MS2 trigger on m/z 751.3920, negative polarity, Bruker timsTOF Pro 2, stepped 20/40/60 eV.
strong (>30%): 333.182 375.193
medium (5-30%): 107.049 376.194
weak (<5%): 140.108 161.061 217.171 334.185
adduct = [2M-H]-
formula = C20H28N2O5
fragments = 375.193 C20H27N2O5-, 333.182 C18H25N2O4-, 107.049 C7H7O-
groups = carboxylic acid, amide, benzene ring
smiles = CC(=O)N(CC(=O)O)C1CCCN(C(=O)C(C)Oc2cccc(C)c2)CC1
name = 2-(N-{1-[2-(3-methylphenoxy)propanoyl]azepan-4-yl}acetamido)acetic acid
